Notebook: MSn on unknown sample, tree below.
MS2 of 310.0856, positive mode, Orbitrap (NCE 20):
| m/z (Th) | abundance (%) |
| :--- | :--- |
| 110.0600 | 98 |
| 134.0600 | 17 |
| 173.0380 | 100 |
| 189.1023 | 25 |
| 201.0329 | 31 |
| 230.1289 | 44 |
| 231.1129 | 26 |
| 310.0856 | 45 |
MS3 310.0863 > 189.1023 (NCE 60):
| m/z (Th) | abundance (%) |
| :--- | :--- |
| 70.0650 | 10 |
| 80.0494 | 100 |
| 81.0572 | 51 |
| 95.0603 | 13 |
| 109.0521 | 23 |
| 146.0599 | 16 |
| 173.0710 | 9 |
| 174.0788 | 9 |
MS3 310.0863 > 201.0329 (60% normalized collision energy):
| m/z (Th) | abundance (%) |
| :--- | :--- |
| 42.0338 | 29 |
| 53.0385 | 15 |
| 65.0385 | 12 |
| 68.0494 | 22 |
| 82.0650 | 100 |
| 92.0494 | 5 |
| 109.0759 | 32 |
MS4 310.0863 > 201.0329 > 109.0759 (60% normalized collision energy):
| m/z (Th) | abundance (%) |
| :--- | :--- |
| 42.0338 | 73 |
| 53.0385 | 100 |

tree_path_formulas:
C13H16N3O4S+ -(C2H3NO3S)-> C11H13N2O+
C13H16N3O4S+ -(C6H7NO)-> C7H9N2O3S+ -(CO3S)-> C6H9N2+
{"adduct": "[M+H]+", "formula": "C13H15N3O4S", "smiles": "CC1=NS(=O)(=O)NC(C)=C1CC(=O)Nc1cccc(O)c1"}
